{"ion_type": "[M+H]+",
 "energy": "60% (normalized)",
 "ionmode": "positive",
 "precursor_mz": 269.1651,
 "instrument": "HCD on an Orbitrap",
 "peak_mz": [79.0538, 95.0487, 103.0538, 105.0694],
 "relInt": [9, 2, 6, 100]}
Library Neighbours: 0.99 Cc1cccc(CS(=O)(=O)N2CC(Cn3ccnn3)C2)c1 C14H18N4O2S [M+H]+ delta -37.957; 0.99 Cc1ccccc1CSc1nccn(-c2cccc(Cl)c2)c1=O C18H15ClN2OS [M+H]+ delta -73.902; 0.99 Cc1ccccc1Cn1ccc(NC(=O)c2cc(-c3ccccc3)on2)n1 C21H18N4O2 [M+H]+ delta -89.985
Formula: C17H20N2O
Fragments: 105.0694 C8H9+, 103.0538 C8H7+, 79.0538 C6H7+
Class: Benzenoids / Benzene and substituted derivatives
Smiles: c1(CCNC(=O)NCCc2ccccc2)ccccc1
Name: 1,3-Diphenethylurea
